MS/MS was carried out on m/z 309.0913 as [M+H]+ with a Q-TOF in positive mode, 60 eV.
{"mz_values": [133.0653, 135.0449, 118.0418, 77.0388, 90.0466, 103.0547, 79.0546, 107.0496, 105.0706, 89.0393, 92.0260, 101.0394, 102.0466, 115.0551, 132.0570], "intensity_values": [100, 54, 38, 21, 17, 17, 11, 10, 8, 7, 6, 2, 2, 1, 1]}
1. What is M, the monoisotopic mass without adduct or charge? 308.0831
2. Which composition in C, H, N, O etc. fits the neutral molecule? C14H16N2O4S
3. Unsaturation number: 8
4. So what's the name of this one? 2-{[5-(4-methoxyphenyl)-1,3-oxazol-2-yl]methyl}-1lambda6,2-thiazolidine-1,1-dione
5. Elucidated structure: COc1ccc(-c2cnc(CN3CCCS3(=O)=O)o2)cc1
